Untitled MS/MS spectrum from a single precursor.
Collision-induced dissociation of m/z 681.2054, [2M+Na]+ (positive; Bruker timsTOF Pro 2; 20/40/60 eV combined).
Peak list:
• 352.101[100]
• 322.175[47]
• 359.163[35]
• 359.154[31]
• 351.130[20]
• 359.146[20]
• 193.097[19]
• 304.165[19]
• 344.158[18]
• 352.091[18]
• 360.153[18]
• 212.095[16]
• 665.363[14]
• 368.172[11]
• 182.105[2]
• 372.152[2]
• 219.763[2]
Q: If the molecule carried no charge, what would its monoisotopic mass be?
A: 329.1097
Q: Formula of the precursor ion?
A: C30H40F2N2NaO8S2+
Q: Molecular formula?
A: C15H20FNO4S
Q: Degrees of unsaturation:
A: 6
Q: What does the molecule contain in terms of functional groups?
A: amide; sulfone; benzene ring; aryl fluoride
Q: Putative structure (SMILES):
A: CC(c1cccc(F)c1)S(=O)(=O)CC(=O)NCC1CCCO1
